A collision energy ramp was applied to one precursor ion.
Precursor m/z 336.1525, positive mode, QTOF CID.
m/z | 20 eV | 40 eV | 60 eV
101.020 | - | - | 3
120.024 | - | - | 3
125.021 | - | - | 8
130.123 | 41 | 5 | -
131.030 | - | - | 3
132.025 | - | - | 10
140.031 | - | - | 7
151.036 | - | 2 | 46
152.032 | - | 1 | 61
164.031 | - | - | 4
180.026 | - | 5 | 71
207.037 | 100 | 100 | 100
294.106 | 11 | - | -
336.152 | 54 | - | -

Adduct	[M+H]+
Fragments	294.106 C14H14F2N3O2+, 207.037 C10H5F2N2O+, 130.123 C7H16NO+
Formula	C17H19F2N3O2
Smiles	CC(C)OC1CCN(C(=O)c2c[nH]nc2-c2c(F)cccc2F)C1
Name	3-(2,6-difluorophenyl)-4-[(3R)-3-(propan-2-yloxy)pyrrolidine-1-carbonyl]-1H-pyrazole
